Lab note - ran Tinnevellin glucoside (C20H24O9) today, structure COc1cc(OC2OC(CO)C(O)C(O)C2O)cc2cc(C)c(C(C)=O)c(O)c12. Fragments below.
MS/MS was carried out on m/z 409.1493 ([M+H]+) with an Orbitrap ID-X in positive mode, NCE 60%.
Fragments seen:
229.0860 | 100.0 C14H13O3+ / 201.0910 | 51.5 C13H13O2+ / 214.0625 | 32.8 C13H10O3+ / 205.0860 | 16.8 C12H13O3+ / 190.0624 | 11.2 / 198.0674 | 9.1 C13H10O2+ / 186.0675 | 8.2 C12H10O2+ / 197.0596 | 4.8 C13H9O2+
